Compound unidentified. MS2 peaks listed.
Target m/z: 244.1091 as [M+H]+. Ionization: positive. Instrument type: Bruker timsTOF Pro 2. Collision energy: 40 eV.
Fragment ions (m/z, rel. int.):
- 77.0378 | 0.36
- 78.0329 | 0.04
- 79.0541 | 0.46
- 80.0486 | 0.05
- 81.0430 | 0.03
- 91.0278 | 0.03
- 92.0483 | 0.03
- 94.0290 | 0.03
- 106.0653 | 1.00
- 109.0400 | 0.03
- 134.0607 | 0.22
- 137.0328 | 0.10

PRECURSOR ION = C13H14N3O2+
FRAGMENTS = 134.0607 C8H8NO+, 106.0653 C7H8N+, 92.0483 C6H6N+, 91.0278 C5H3N2+, 80.0486 C5H6N+, 79.0541 C6H7+, 78.0329 C5H4N+, 77.0378 C6H5+
FORMULA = C13H13N3O2
GROUPS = amide; furan
SMILES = O=C(NC1CCCc2occc21)c1cnccn1
